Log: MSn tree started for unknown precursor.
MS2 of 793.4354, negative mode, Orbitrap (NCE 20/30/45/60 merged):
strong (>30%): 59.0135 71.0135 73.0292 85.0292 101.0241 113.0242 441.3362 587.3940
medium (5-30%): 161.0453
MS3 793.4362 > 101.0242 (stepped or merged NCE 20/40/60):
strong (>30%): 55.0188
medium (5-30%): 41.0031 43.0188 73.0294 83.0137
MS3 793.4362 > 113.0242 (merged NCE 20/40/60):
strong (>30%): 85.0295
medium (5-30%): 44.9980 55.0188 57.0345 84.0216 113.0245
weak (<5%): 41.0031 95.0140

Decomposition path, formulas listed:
C42H65O14- -(C38H60O11)-> C4H5O3-
C42H65O14- -(C37H60O11)-> C5H5O3-
Question: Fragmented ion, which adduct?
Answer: [M-H]-
Question: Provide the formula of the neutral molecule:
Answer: C42H66O14
Question: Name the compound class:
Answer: Lipids and lipid-like molecules > Prenol lipids > Terpene glycosides
Question: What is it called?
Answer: Quinovic acid glycoside 2
Question: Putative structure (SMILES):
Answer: CC1CCC2(C(=O)O)CCC3(C(=O)O)C(=CCC4C5(C)CCC(OC6OC(C)C(O)C(OC7OC(CO)C(O)C(O)C7O)C6O)C(C)(C)C5CCC43C)C2C1C
Question: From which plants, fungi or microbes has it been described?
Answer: Uncaria tomentosa
